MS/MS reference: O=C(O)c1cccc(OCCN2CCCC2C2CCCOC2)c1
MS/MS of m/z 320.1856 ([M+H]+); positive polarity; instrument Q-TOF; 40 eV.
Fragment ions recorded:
208.0973; 1.00 [C11H14NO3+]
176.0715; 0.62 [C10H10NO2+]
234.1133; 0.40 [C13H16NO3+]
320.1864; 0.28 [C18H26NO4+]
194.0818; 0.10 [C10H12NO3+]
93.0703; 0.10 [C7H9+]
121.0652; 0.10 [C8H9O+]
110.0971; 0.07 [C7H12N+]
147.0444; 0.07 [C9H7O2+]
96.0817; 0.06 [C6H10N+]
91.0551; 0.06 [C7H7+]
182.1545; 0.05 [C11H20NO+]
97.0655; 0.05 [C6H9O+]
97.0887; 0.05 [C6H11N+]
95.0859; 0.04 [C7H11+]
79.0548; 0.04 [C6H7+]
